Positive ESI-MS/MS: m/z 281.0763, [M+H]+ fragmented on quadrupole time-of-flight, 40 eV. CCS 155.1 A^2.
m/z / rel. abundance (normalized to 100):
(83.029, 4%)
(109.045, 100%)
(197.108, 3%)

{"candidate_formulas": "C14H17O2PS (+1.2 ppm), C12H12N2O6 (-1.8 ppm), C7H12F4N2O5 (+2.8 ppm), C13H13FN2O2S (+3.0 ppm), C11H17ClO6 (-8.4 ppm); 44 CHNOPSFCl formulas within 10 ppm", "formula": "C13H13FN2O2S", "smiles": "c1(CS(=O)(=O)Nc2cc(C)ccn2)ccc(F)cc1"}
